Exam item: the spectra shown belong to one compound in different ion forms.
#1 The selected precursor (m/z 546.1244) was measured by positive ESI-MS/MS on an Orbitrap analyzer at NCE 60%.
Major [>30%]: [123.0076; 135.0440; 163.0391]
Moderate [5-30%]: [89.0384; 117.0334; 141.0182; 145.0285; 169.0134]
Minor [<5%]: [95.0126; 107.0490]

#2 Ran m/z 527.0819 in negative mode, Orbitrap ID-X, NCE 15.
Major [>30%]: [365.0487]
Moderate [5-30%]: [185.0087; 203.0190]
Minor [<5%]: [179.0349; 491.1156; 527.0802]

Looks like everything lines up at 528.0906 from 546.1244 as [M+NH4]+, 528.0892 from 527.0819 as [M-H]- neutral.
FORMULA	C25H20O13
FRAGMENTS	from the [M-H]- precursor, 365.0487 C16H13O10-, 203.0190 C7H7O7-, 185.0087 C7H5O6-, 179.0349 C9H7O4-
CLASS	Carboxylic acids and derivatives / Tetracarboxylic acids and derivatives
NP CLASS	Shikimates and Phenylpropanoids > Phenylpropanoids (C6-C3) > Cinnamic acids and derivatives
SMILES	O=C(C=Cc1ccc(O)c(O)c1)OC1C=C(C(=O)O)OC(C(=O)O)C1OC(=O)C=Cc1ccc(O)c(O)c1
NAME	(2S,3R,4R)-3,4-bis[[(E)-3-(3,4-dihydroxyphenyl)prop-2-enoyl]oxy]-3,4-dihydro-2H-pyran-2,6-dicarboxylic acid
REPORTED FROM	Ipomoea batatas
